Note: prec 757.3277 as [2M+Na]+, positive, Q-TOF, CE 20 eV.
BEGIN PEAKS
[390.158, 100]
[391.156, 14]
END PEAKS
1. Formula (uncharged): C21H22FN3O2
